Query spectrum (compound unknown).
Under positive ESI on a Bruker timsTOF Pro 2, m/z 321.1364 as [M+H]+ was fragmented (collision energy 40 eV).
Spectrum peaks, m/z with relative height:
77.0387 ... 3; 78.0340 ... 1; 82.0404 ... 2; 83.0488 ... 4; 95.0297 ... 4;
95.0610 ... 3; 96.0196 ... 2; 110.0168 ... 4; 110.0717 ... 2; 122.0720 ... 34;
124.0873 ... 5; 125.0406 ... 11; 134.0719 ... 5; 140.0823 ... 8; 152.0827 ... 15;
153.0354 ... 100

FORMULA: C15H17FN4O3
GROUPS: amide; methoxy; benzene ring; aryl fluoride
SMILES: COc1cccc(C(=O)NCC2CCOC2c2ncn[nH]2)c1F
